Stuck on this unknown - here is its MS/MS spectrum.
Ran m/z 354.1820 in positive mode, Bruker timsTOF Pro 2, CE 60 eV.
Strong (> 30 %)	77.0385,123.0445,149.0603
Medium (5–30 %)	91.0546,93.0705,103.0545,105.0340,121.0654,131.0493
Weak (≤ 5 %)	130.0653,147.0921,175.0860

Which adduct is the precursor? [M+H]+. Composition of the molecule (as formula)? C20H23N3O3. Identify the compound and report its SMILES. CN1C(=O)CC(CNCc2ccc3c(c2)OCCO3)C1c1ccncc1.
